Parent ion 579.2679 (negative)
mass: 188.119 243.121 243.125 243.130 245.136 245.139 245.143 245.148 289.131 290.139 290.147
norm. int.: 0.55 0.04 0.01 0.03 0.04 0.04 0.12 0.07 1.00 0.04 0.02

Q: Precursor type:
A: [2M-H]-
Q: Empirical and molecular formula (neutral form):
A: C14H18N4O3
Q: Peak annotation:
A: 289.131 C14H17N4O3-; 245.143 C13H17N4O-; 188.119 C11H14N3-
Q: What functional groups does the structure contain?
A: carboxylic acid, amide, pyridine, pyrazole
Q: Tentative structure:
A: Cn1nc(C(C)(C)C)c2cc(C(=O)NCC(=O)O)cnc21
Q: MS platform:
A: Bruker timsTOF Pro 2
Q: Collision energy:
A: stepped 20/40/60 eV
Q: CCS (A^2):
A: 246.1
